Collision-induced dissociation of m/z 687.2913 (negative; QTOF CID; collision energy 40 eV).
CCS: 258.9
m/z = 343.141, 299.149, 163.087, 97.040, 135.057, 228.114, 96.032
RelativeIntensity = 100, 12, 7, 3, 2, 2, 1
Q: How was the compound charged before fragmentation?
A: [2M-H]-
Q: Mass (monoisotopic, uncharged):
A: 344.1485
Q: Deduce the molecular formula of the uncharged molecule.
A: C17H20N4O4
Q: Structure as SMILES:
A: CCc1nc(C2(NC(=O)c3ccc(C(=O)O)c(C)n3)CCCC2)no1
